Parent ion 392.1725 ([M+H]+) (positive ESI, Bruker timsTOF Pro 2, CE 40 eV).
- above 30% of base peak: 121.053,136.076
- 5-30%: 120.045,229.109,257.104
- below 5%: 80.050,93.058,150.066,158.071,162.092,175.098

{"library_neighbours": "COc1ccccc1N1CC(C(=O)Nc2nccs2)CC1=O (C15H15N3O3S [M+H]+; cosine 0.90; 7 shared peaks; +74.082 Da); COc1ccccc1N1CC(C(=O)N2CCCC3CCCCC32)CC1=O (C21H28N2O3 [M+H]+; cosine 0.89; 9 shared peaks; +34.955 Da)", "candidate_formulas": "C21H21N5O3 (+2.0 ppm), C17H25F3N3O2P (+4.0 ppm), C15H22N9O2P (+4.6 ppm), C16H27F2N5S2 (-6.1 ppm); 100 CHNOPSFCl formulas within 10 ppm", "formula": "C21H21N5O3", "precursor_ion": "C21H22N5O3+", "smiles": "COc1ccccc1N1CC(C(=O)Nc2cnn(Cc3ccncc3)c2)CC1=O"}
